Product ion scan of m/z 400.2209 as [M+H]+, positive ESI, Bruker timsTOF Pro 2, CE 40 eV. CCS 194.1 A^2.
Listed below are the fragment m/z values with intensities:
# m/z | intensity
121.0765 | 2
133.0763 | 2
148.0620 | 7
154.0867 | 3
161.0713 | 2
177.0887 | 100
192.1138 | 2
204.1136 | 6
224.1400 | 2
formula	C18H25N9O2
smiles	COCCN1C(=O)CC(CNc2nc(N)c3cnn(C)c3n2)C1c1cnn(C)c1
